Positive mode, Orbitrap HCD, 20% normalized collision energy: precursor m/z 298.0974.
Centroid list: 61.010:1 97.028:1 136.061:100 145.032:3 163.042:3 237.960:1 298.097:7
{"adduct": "[M+H]+", "candidate_formulas": "C11H15N5O3S (+1.9 ppm), C9H17F2N5S2 (+2.6 ppm), C7H14F2N7O2P (-4.5 ppm); 18 CHNOPSFCl formulas within 5 ppm", "formula": "C11H15N5O3S", "precursor_ion": "C11H16N5O3S+", "fragments": "163.042 C6H11O3S+, 136.061 C5H6N5+", "diagnostic_ions": "136.061 = protonated adenine", "class": "5-deoxyribonucleosides / 5-deoxy-5-thionucleosides", "np_class": "Carbohydrates; Nucleosides; Purine nucleos(t)ides", "smiles": "CSCC1OC(n2cnc3c(N)ncnc32)C(O)C1O", "name": "2-(6-aminopurin-9-yl)-5-(methylsulfanylmethyl)oxolane-3,4-diol"}
